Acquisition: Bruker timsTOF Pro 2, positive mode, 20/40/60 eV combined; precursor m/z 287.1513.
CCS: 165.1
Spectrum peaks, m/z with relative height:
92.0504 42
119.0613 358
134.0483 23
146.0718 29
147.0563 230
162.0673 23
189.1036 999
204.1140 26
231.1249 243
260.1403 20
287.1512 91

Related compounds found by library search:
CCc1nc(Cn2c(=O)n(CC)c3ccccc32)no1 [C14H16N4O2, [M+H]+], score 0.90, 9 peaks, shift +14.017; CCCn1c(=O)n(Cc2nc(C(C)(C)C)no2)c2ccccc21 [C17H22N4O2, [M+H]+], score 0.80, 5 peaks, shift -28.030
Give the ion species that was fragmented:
[M+H]+
Which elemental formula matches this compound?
C15H18N4O2
Annotated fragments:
231.1249 C12H15N4O+; 189.1036 C11H13N2O+; 147.0563 C8H7N2O+; 119.0613 C7H7N2+
Connectivity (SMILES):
c1cccc2c1n(CCC)c(=O)n2Cc1noc(CC)n1
